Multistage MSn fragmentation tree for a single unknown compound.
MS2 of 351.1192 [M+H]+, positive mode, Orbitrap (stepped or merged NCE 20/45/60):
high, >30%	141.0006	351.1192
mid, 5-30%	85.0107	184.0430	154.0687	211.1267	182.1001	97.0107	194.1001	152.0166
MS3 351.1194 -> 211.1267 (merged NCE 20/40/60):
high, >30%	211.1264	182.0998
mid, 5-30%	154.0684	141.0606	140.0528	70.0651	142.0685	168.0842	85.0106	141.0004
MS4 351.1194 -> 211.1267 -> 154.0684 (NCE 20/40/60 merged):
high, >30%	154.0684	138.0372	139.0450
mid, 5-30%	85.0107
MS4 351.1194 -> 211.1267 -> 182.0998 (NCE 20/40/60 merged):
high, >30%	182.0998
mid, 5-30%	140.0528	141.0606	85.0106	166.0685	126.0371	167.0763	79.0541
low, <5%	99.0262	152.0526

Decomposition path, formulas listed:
C17H23N2O2S2+ -(C6H4O2S)-> C11H19N2S+ -(C3H7N)-> C8H12NS+
C17H23N2O2S2+ -(C6H4O2S)-> C11H19N2S+ -(CH3N)-> C10H16NS+
Formula	C17H22N2O2S2
Smiles	CC(C)c1csc(C2CCCN(Cc3ccsc3C(=O)O)C2)n1
